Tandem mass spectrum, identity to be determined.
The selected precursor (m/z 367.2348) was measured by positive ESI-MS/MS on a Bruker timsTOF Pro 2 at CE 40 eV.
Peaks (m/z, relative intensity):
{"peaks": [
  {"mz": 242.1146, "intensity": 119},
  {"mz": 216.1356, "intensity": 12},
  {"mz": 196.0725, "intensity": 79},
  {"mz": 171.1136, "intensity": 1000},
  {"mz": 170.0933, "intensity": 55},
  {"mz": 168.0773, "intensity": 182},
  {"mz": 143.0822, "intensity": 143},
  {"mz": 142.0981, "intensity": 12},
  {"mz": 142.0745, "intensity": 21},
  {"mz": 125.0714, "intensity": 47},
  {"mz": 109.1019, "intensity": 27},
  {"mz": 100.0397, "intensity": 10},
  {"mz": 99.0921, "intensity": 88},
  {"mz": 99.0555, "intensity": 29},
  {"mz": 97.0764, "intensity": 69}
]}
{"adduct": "[M+H]+", "formula": "C18H30N4O4", "smiles": "CCOC(=O)N1CCN(CC(=O)NC(=O)NCCC2=CCCCC2)CC1"}
